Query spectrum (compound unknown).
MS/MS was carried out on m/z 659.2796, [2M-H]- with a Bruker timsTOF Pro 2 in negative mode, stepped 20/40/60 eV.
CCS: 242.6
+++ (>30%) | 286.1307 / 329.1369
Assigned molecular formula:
C15H18N6O3
SMILES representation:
C(C(=O)N1CCCC(n2cnc(C(N)=O)n2)C1)c1cncc(O)c1
